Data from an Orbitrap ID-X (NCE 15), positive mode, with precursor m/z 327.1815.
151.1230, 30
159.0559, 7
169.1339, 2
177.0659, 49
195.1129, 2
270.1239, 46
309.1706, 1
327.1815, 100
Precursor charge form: [M+H]+
Molecular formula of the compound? C18H22N4O2
What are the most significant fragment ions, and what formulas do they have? 270.1239 C15H16N3O2+; 159.0559 C9H7N2O+; 151.1230 C9H15N2+
Neutral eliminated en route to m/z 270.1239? C3H7N
Please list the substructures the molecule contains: amide; benzene ring; piperidine; pyrazole
Best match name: N-cyclopropyl-1-(5-methyl-2H-indazole-7-carbonyl)piperidine-3-carboxamide
Identify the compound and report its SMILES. Cc1cc(C(=O)N2CCCC(C(=O)NC3CC3)C2)c2[nH]ncc2c1
